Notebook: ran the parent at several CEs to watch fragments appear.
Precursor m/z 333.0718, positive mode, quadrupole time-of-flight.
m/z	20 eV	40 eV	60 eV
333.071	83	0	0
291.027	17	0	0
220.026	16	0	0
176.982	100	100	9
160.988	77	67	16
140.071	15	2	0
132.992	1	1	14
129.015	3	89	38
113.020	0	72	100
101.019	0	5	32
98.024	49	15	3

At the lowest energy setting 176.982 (C6H3F2O2S+) is the base peak; at the highest, 113.020 (C6H3F2+) is.
adduct	[M+H]+
fragments	291.027 C10H9F2N2O4S+; 176.982 C6H3F2O2S+; 140.071 C7H10NO2+; 113.020 C6H3F2+; 98.024 C4H4NO2+
formula	C13H14F2N2O4S
smiles	O=S(=O)(NC1CC(=O)N(C(C)C)C1=O)c1ccc(F)cc1F
